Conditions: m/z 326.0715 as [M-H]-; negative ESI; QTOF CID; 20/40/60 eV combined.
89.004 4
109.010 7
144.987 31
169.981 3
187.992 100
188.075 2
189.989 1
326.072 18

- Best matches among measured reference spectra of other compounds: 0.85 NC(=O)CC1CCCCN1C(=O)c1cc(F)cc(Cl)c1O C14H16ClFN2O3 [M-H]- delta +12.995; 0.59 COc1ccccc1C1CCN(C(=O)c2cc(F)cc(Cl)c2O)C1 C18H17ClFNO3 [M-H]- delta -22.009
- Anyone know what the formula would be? C14H15ClFN3O3
- Assign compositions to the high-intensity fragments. 187.992 C7H4ClFNO2-, 169.981 C7H2ClFNO-, 144.987 C6H3ClFO-, 109.010 C6H2FO-, 89.004 C6HO-
- Enter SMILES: CC(C)c1noc(CCNC(=O)c2cc(F)cc(Cl)c2O)n1
